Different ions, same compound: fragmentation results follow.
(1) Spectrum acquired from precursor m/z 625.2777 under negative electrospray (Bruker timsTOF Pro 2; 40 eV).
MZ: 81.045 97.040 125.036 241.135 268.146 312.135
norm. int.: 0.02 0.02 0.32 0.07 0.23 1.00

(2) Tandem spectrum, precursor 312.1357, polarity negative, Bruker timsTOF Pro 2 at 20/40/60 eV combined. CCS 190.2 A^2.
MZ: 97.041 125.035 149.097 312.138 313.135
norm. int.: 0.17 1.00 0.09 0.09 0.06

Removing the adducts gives 313.1425 from 625.2777 as [2M-H]-; 313.1430 from 312.1357 as [M-H]-.
Q: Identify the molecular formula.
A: C17H19N3O3
Q: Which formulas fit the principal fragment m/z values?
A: from the [2M-H]- precursor, 312.135 C17H18N3O3-, 268.146 C16H18N3O-, 125.036 C5H5N2O2-
Q: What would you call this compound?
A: 1-methyl-5-[(3-methyl-3-phenylcyclobutyl)carbamoyl]-1H-pyrazole-3-carboxylic acid
Q: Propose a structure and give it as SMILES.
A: Cn1nc(C(=O)O)cc1C(=O)NC1CC(C)(c2ccccc2)C1
